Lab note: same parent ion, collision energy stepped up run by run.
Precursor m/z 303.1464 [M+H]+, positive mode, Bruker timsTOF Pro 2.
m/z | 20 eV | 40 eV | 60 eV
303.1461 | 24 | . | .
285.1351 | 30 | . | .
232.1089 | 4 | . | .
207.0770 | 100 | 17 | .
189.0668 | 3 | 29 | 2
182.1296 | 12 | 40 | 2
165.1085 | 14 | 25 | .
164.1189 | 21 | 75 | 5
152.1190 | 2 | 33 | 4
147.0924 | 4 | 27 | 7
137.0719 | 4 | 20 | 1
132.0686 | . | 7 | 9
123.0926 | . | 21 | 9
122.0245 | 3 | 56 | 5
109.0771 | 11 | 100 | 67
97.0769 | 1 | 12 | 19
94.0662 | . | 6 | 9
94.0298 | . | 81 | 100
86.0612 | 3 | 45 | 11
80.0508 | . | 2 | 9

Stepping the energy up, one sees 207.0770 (C10H11N2O3+) lose its lead to 94.0298 (C5H4NO+).
1. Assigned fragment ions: 285.1351 C15H17N4O2+, 207.0770 C10H11N2O3+, 189.0668 C10H9N2O2+, 182.1296 C9H16N3O+, 164.1189 C9H14N3+, 152.1190 C8H14N3+, 147.0924 C9H11N2+, 137.0719 C7H9N2O+
2. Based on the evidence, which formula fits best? C15H18N4O3
3. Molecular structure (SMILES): c1(O)cccnc1C(=O)NC1CCOC1c1cn(C)nc1C
